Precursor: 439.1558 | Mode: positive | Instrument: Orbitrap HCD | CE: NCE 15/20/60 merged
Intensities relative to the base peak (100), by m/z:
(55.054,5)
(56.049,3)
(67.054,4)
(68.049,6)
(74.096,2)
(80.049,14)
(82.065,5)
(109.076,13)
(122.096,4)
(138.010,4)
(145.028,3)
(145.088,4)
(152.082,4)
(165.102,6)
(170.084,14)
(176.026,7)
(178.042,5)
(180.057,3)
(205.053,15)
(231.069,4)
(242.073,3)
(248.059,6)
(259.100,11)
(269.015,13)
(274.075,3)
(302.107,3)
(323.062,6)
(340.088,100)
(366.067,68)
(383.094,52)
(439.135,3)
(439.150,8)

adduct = [M+H]+
candidate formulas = C14H28F2N2O9S (+0.4 ppm), C20H27ClN4O3S (-1.6 ppm), C16H33F2O5PS2 (+2.3 ppm), C22H15FN10 (+4.6 ppm), C12H28ClFN6O6S (+4.9 ppm); 127 CHNOPSFCl formulas within 5 ppm
formula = C20H27ClN4O3S
groups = sulfonamide; urea; benzene ring; piperidine; aryl chloride
smiles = Clc1ccc(C2=C(C)C(N3CCC(NC(=O)NC(C)(C)C)CC3)=NS2(=O)=O)cc1
name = 1-{1-[5-(4-CHLOROPHENYL)-4-METHYL-1,1-DIOXIDO-3-ISOTHIAZOLYL]-4-PIPERIDINYL}-3-(2-METHYL-2-PROPANYL)UREA
